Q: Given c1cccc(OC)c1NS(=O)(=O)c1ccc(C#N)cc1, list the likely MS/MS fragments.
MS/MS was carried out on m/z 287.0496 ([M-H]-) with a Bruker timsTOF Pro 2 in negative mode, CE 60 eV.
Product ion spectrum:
    92.050; 4% [C6H6N-]
    102.035; 100% [C7H4N-]
    107.038; 7% [C6H5NO-]
    118.031; 46%
    178.054; 12%
    179.061; 16%
    206.048; 20%
    207.056; 17%
CCS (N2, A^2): 161.9
